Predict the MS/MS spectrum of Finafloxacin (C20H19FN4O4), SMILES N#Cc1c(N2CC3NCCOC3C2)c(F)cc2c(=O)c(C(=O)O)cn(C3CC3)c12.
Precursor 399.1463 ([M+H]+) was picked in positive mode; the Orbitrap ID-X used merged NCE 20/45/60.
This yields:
mz | 44.049 | 56.049 | 70.065 | 82.065 | 94.065 | 98.060 | 100.075 | 112.075 | 240.057 | 253.077 | 256.088 | 270.103 | 276.070 | 277.078 | 355.156 | 399.146
int | 15 | 23 | 9 | 20 | 18 | 31 | 42 | 32 | 22 | 14 | 17 | 17 | 14 | 44 | 18 | 100
ann | C2H6N+ | C3H6N+ | C4H8N+ | C5H8N+ | C6H8N+ | C5H8NO+ | C5H10NO+ | C6H10NO+ | C13H7FN3O+ | C15H10FN2O+ | C14H11FN3O+ | C15H13FN3O+ | C17H9FN2O+ | C17H10FN2O+ | C19H20FN4O2+ | C20H20FN4O4+
